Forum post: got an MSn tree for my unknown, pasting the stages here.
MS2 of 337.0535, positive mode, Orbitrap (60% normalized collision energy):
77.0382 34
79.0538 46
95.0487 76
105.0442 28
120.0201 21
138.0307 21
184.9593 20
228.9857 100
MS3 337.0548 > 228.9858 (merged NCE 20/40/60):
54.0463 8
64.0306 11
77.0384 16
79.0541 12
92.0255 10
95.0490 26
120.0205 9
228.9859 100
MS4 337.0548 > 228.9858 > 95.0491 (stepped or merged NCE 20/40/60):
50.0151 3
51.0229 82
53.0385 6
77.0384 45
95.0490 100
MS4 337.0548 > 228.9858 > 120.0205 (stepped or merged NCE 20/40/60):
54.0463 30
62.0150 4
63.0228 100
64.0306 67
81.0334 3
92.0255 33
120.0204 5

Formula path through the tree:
C15H18BrN2O2+ -(C6H8N2)-> C9H10BrO2+
What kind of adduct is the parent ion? [M+H]+
Anyone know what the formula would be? C15H17BrN2O2
Structural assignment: COc1cc(CNCc2ccncc2)cc(Br)c1OC
